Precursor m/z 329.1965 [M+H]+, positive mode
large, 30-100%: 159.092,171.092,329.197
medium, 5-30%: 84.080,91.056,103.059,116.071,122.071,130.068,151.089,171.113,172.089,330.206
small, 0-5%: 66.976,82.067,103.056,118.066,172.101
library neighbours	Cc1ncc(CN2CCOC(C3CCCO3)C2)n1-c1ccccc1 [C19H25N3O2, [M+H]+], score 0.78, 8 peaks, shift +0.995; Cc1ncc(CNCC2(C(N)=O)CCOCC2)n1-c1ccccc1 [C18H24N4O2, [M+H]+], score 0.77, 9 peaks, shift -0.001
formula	C18H24N4O2
fragments	171.113 C8H15N2O2+, 171.092 C11H11N2+, 159.092 C10H11N2+
smiles	COCC(=O)N1CCN(Cc2cnc(C)n2-c2ccccc2)CC1
instrument	Bruker timsTOF Pro 2
collision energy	stepped 20/40/60 eV
ccs	183.2
